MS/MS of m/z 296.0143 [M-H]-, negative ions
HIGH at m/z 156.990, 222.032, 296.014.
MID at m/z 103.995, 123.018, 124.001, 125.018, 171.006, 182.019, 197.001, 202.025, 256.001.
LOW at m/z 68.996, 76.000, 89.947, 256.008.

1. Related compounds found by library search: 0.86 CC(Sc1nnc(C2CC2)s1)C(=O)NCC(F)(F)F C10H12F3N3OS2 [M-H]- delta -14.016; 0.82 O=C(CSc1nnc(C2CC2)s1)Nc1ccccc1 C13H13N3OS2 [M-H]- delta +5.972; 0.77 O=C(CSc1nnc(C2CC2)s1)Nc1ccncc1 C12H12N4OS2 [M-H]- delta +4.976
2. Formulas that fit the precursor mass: C10H10ClF2NO5 (+0.1 ppm), C9H10F3N3OS2 (-0.5 ppm), C11H5F6NO2 (-2.9 ppm), C17H3F4N (+4.8 ppm), C8H10Cl2FN5O2 (+6.8 ppm); 57 CHNOPSFCl formulas within 10 ppm
3. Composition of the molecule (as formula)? C9H10F3N3OS2
4. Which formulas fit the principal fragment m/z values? 156.990 C5H5N2S2-, 124.001 C3HF3NO-, 103.995 C3F2NO-
5. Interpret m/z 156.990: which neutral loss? C4H4F3NO
6. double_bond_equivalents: 5
7. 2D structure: O=C(CSc1nnc(C2CC2)s1)NCC(F)(F)F
8. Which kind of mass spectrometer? Bruker timsTOF Pro 2
9. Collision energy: 20/40/60 eV combined
10. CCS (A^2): 160.9
